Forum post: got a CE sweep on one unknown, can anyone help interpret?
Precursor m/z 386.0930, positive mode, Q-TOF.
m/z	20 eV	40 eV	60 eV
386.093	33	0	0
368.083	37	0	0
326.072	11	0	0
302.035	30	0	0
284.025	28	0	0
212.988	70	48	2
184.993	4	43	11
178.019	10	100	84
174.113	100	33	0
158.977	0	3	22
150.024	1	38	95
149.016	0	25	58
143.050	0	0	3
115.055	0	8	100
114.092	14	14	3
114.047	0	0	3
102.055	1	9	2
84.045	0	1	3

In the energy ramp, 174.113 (C8H16NO3+) starts as the base peak and 115.055 (C9H7+) ends as it.
ADDUCT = [M+H]+
FRAGMENTS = 368.083 C18H20Cl2NO3+; 326.072 C16H18Cl2NO2+; 302.035 C13H14Cl2NO3+; 284.025 C13H12Cl2NO2+; 212.988 C10H7Cl2O+; 184.993 C9H7Cl2+; 174.113 C8H16NO3+; 158.977 C7H5Cl2+
FORMULA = C18H21Cl2NO4
SMILES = O=C(O)CCN(C(=O)C1CC1c1cc(Cl)cc(Cl)c1)C1CCOCC1
NAME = 3-{1-[2-(3,5-dichlorophenyl)cyclopropyl]-N-(oxan-4-yl)formamido}propanoic acid
